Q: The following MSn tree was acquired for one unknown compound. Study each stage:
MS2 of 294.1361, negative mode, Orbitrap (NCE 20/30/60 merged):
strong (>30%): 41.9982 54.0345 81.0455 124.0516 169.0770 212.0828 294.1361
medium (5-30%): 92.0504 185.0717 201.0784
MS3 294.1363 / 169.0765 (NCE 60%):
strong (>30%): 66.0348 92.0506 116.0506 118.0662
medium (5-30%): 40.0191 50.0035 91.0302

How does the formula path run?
C16H16N5O-, minus C5H7N3O gives C11H9N2-
Q: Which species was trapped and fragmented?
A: [M-H]-
Q: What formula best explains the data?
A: C16H17N5O
Q: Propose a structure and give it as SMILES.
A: c1(CCNC(=O)c2ccnn2C)cnn(-c2ccccc2)c1
